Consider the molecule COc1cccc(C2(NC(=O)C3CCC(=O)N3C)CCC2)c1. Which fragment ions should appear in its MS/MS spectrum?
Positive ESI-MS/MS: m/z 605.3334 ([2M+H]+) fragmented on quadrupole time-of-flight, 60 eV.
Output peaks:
Big peaks [above 30% of base peak] | 161.097 [C11H13O+] / 133.066 [C9H9O+]
Mid-size peaks [5-30%] | 121.065 [C8H9O+] / 107.052 / 98.059 [C5H8NO+]
Small peaks [below 5%] | 303.171 [C17H23N2O3+] / 144.088 / 143.080 [C6H11N2O2+] / 129.070 [C10H9+] / 105.070 [C8H9+]
Collision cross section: 248.5
